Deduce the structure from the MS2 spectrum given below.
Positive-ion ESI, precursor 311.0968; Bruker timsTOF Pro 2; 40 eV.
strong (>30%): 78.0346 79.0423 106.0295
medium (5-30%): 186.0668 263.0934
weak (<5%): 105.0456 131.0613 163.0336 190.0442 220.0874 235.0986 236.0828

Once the [M+H]+ adduct is accounted for, M = 311.0968 - 1.0073 = 310.0895 Da.
Formula: C16H14N4OS, +2.2 ppm, RDBE 12 (one of 59 candidates at 10 ppm).
Explaining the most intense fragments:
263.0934 C15H11N4O+, loss of methanethiol (CH4S)
186.0668 C10H8N3O+, loss of C6H7NS
106.0295 C6H4NO+, loss of C10H11N3S
79.0423 C5H5N+, loss of C11H10N3OS
78.0346 C5H4N+, loss of C11H11N3OS
Assigned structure CSc1cnn(-c2ccccc2)c1NC(=O)c1cccnc1; molecular formula C16H14N4OS.
